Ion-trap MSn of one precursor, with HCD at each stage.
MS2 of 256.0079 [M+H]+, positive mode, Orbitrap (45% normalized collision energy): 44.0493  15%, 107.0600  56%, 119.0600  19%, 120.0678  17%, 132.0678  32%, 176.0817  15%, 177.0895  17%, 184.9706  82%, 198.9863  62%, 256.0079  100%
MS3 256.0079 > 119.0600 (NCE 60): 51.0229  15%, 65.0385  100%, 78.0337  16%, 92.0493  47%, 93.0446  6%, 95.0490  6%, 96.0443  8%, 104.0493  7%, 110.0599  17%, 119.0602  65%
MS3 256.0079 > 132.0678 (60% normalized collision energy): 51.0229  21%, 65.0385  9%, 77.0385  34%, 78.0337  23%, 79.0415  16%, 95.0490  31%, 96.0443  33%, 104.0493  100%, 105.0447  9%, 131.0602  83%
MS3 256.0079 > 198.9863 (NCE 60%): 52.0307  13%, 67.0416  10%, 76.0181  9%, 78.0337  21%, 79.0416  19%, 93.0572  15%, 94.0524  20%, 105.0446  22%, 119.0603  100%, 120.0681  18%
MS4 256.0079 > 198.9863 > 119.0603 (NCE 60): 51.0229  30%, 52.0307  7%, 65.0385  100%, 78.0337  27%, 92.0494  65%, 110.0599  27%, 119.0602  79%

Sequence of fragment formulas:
C9H11BrN3O+ -(C2H4BrNO)-> C7H7N2+
C9H11BrN3O+ -(CH3BrNO)-> C8H8N2+
C9H11BrN3O+ -(C2H3NO)-> C7H8BrN2+ -(BrH)-> C7H7N2+
FORMULA	C9H10BrN3O
SMILES	O=C1CN(c2cncc(Br)c2)CCN1
